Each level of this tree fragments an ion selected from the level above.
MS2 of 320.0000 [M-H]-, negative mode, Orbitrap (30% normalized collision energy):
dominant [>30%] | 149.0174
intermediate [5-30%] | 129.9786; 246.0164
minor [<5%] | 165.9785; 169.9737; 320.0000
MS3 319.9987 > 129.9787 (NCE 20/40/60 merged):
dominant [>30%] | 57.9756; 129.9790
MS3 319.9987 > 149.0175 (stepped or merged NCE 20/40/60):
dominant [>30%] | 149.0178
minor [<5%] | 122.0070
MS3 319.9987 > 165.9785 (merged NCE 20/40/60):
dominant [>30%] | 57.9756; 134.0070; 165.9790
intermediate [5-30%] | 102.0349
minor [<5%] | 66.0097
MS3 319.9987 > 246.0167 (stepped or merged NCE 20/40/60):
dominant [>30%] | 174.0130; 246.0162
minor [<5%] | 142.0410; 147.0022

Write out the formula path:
C13H10N3OS3- -(C9H6N2OS)-> C4H4NS2-
C13H10N3OS3- -(C6H5NOS2)-> C7H5N2S-
Formula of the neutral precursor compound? C13H11N3OS3
Putative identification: N-(1,3-benzothiazol-2-yl)-2-[(4-methyl-1,3-thiazol-2-yl)sulfanyl]acetamide
Suggested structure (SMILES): Cc1csc(SCC(=O)Nc2nc3ccccc3s2)n1
